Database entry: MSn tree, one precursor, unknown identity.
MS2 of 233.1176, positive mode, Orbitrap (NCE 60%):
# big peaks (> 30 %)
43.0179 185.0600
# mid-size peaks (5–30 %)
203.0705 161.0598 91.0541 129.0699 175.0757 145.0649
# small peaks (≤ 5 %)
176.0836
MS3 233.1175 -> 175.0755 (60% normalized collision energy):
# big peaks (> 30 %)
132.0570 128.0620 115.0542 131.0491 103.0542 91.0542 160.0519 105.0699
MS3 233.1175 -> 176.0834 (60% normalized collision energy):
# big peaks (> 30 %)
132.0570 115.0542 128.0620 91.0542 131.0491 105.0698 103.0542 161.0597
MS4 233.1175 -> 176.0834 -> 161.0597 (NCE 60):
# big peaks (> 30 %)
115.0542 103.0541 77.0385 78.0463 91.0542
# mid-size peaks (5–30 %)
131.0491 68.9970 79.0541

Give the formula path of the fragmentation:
C14H17O3+ -(C3H6O)-> C11H11O2+
C14H17O3+ -(C3H5O)-> C11H12O2+ -(CH3)-> C10H9O2+
Adduct: [M+H]+
Formula: C14H16O3
Np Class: Terpenoids; Meroterpenoids; Merohemiterpenoids
Name: Encecalin
Smiles: COc1cc2c(cc1C(C)=O)C=CC(C)(C)O2
Main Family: Asteraceae
